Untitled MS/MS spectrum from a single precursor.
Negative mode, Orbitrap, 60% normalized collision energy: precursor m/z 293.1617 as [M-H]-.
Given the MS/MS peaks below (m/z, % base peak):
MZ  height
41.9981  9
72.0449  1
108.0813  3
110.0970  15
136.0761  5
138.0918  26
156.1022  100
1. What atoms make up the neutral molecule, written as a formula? C14H22N4O3
2. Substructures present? carboxylic acid, urea, piperidine, pyrazole
3. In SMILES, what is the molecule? Cc1[nH]ncc1CNC(=O)N1CCCCC1CCC(=O)O
